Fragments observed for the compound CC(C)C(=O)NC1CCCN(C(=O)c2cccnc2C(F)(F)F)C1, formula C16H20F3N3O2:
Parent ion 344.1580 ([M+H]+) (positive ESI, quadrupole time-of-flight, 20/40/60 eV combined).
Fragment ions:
174.0169[100] [C7H3F3NO+]; 274.1166[90] [C12H15F3N3O+]; 344.1584[51] [C16H21F3N3O2+]; 257.0899[51] [C12H12F3N2O+]; 146.0220[51] [C6H3F3N+]; 237.0840[12]; 183.0373[9]; 96.0250[7]; 84.0811[5] [C5H10N+]; 154.1232[4] [C9H16NO+]; 209.0522[3] [C10H7F2N2O+]
CCS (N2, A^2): 170.4
